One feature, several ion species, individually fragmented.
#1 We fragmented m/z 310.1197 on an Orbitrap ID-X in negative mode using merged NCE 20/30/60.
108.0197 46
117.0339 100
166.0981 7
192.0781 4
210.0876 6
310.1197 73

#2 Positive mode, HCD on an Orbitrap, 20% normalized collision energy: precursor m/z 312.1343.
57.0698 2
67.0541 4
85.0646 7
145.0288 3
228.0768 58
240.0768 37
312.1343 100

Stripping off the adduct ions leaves 311.1270 from 310.1197 as [M-H]-; 311.1270 from 312.1343 as [M+H]+.
1. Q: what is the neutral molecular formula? C17H17N3O3
2. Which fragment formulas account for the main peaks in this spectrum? from the [M-H]- precursor, 192.0781 C9H10N3O2-, 166.0981 C8H12N3O-, 117.0339 C8H5O-, 108.0197 C4H2N3O-
3. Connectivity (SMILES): O=C(Nc1cnn(C2CCOCC2)c1)c1cc2ccccc2o1
